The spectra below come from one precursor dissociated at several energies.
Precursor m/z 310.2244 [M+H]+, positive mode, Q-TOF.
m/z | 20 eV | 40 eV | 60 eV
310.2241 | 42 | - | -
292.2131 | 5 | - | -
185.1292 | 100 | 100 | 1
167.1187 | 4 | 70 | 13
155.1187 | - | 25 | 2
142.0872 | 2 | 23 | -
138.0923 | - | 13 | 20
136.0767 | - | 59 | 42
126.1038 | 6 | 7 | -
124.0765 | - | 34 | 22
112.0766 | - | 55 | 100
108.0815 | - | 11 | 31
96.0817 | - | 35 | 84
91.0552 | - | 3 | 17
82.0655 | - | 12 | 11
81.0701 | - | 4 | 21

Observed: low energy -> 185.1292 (C9H17N2O2+) base peak; high energy -> 112.0766 (C6H10NO+) base peak.
{"fragments": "185.1292 C9H17N2O2+, 167.1187 C9H15N2O+, 155.1187 C8H15N2O+, 142.0872 C7H12NO2+, 138.0923 C8H12NO+, 136.0767 C8H10NO+, 124.0765 C7H10NO+, 112.0766 C6H10NO+", "formula": "C15H27N5O2", "smiles": "CCCn1c(C)nnc1CN1CCCC(O)(CC(=O)NC)C1"}
